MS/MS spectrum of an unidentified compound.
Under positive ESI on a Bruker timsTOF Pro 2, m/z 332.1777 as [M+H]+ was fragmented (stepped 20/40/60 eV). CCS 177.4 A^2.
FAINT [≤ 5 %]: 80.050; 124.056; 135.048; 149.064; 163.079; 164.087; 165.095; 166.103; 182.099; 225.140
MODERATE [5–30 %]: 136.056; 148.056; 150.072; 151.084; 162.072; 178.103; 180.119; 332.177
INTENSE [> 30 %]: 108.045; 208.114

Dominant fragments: 208.114 C12H15FNO+, 180.119 C11H15FN+, 178.103 C11H13FN+, 162.072 C10H9FN+, 150.072 C9H9FN+, 148.056 C9H7FN+, 136.056 C8H7FN+, 108.045 C6H6NO+. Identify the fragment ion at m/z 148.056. C9H7FN+. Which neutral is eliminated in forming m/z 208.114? C6H8N2O. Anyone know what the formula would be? C18H22FN3O2. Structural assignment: Cc1[nH]ccc1C(=O)NC(C)c1cc(F)ccc1N1CCOCC1.
